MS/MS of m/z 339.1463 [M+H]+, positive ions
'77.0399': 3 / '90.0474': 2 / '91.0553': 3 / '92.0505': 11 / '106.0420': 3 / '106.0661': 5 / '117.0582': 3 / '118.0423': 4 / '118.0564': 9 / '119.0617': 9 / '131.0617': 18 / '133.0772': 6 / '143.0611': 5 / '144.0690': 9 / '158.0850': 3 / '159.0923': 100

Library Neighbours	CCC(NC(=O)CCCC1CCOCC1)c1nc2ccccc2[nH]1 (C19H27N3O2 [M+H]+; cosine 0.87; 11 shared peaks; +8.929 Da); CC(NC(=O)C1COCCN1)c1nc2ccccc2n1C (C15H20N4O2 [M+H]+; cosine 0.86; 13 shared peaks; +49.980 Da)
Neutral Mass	338.1379
Formula	C18H18N4O3
Fragments	159.0923 C10H11N2+; 131.0617 C8H7N2+; 92.0505 C6H6N+
Smiles	Cc1cc(C(=O)NCCc2nc3ccccc3n2C)ccc1[N+](=O)[O-]
Instrument	Bruker timsTOF Pro 2
Collision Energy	60 eV
Ccs	187.0
